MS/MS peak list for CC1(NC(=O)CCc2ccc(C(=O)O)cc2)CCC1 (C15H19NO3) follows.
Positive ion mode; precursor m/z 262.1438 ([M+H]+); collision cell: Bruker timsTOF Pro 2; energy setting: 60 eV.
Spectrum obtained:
107.050 999 C7H7O+
103.055 648 C8H7+
77.039 597 C6H5+
91.055 287 C7H7+
105.070 226 C8H9+
135.044 221 C8H7O2+
79.054 211 C6H7+
131.050 167 C9H7O+
102.047 25 C8H6+
90.047 21 C7H6+
Collision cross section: 165.0
